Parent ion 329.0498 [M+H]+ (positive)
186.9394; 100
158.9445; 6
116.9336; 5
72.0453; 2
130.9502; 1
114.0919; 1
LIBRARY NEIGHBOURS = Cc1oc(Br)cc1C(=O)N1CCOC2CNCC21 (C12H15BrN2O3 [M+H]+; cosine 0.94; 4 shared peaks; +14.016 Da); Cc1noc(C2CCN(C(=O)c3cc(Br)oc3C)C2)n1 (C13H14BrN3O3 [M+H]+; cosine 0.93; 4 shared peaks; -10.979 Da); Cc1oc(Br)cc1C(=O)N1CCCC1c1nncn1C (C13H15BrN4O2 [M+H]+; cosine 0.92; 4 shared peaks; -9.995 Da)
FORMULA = C13H17BrN2O3
FRAGMENTS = 186.9394 C6H4BrO2+; 158.9445 C5H4BrO+; 116.9336 C3H2Br+
RDBE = 6
SMILES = C(=O)(C1CCN(C(=O)c2cc(Br)oc2C)C1)N(C)C
INSTRUMENT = Bruker timsTOF Pro 2
COLLISION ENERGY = 40 eV
CCS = 164.8
